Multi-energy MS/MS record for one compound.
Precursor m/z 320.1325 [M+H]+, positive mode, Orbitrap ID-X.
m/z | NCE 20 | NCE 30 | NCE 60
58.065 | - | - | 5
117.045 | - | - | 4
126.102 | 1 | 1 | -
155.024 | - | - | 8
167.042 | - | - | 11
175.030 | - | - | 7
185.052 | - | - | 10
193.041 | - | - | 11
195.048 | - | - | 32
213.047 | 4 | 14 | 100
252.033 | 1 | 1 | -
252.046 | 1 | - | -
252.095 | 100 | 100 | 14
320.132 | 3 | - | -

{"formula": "C15H15F2N5O", "smiles": "CN(CCn1cccn1)C(=O)c1cccc2[nH]c(C(F)F)nc12"}
